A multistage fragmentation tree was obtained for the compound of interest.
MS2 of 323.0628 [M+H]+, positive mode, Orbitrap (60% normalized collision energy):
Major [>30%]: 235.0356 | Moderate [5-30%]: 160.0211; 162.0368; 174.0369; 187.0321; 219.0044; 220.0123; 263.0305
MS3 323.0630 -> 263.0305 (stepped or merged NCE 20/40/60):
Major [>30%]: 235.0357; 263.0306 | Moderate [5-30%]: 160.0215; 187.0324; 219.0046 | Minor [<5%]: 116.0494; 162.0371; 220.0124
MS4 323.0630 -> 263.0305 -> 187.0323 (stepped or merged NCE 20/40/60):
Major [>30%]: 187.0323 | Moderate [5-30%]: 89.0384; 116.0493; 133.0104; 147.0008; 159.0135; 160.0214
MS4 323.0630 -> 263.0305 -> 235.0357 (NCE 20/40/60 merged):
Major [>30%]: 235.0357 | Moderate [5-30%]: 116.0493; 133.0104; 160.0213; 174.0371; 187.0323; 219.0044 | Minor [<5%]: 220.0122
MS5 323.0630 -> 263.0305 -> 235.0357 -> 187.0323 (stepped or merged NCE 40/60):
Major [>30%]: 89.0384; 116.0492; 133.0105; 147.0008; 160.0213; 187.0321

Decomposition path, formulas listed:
C13H15N4O2S2+ -(CH4N2O)-> C12H11N2OS2+ -(C2H4OS)-> C10H7N2S+
C13H15N4O2S2+ -(CH4N2O)-> C12H11N2OS2+ -(CO)-> C11H11N2S2+ -(CH4S)-> C10H7N2S+
1. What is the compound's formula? C13H14N4O2S2
2. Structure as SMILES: NC(=O)NC(=O)CSc1ncnc2sc3c(c12)CCCC3
